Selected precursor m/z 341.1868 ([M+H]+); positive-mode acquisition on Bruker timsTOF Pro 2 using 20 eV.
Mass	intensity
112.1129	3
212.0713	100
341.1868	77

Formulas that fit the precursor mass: C20H24N2O3 (+2.4 ppm), C19H29ClO3 (-2.9 ppm), C14H26F2N2O5 (-4.3 ppm), C20H27ClF2 (+7.6 ppm); 41 CHNOPSFCl formulas within 10 ppm. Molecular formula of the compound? C20H24N2O3. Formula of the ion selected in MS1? C20H25N2O3+. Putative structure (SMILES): CC1CC(CO)CCN1C(=O)c1cccc(OCc2cccnc2)c1.
